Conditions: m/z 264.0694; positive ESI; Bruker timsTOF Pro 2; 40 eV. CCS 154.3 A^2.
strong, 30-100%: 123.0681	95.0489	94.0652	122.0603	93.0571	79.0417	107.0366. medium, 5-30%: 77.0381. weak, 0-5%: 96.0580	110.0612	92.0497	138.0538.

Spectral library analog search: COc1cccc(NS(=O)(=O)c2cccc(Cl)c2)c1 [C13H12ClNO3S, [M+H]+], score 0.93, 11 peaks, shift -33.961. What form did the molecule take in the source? [M+H]+. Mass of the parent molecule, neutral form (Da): 263.0616. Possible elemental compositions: C5H15ClFN5O2S (+0.8 ppm), C13H13NO3S (+1.9 ppm), C11H15F2NS2 (+2.8 ppm), C9H12F2N3O2P (-5.3 ppm); 25 CHNOPSFCl formulas within 10 ppm. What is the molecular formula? C13H13NO3S. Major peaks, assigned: 123.0681 C7H9NO+, 95.0489 C6H7O+, 94.0652 C6H8N+. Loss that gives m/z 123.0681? C6H5O2S. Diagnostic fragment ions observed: 77.0381 = phenyl. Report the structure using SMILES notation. COc1cccc(NS(=O)(=O)c2ccccc2)c1.
